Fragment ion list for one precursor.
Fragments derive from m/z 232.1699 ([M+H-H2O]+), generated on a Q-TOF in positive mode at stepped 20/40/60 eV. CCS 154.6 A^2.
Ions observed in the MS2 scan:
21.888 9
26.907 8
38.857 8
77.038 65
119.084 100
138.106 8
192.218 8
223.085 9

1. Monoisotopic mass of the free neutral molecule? 249.1729
2. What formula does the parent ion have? C15H22NO+
3. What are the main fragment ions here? 119.084 C9H11+, 77.038 C6H5+
4. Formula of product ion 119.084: C9H11+
5. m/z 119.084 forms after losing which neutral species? C6H11NO
6. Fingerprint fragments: 77.038 = phenyl
7. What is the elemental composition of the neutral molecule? C15H23NO2
8. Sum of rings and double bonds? 5
9. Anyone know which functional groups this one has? alcohol; secondary amine; benzene ring
10. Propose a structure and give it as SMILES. Cc1ccc(CNCC2(O)CCOCC2)c(C)c1
11. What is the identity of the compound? 4-({[(2,4-dimethylphenyl)methyl]amino}methyl)oxan-4-ol
